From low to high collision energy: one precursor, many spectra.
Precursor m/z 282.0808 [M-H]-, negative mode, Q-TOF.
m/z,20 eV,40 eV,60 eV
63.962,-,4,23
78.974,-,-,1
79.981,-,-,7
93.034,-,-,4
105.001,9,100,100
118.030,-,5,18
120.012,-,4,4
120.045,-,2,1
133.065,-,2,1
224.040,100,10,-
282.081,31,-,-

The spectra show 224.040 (C10H10NO3S-) as the strongest signal at low energy, with 105.001 (C3H5O2S-) taking its place at high energy.
- Identify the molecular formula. C13H17NO4S
- Compound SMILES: O=S(=O)(NC1c2ccccc2OCC1CO)C1CC1
